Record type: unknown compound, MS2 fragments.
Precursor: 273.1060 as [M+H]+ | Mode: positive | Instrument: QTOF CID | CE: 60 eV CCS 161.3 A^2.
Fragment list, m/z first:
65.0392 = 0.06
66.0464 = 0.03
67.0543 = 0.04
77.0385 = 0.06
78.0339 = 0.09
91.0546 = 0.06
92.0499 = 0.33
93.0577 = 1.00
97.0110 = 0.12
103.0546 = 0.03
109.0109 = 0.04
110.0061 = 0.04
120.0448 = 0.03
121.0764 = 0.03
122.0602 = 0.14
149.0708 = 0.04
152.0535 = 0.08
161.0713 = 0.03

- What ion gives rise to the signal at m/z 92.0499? C6H6N+
- Name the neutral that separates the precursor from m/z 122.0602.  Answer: C8H9NS
- State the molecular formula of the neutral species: C15H16N2OS
- Suggested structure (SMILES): Cc1ccc(C(=O)N2CCCC2c2ccsc2)cn1
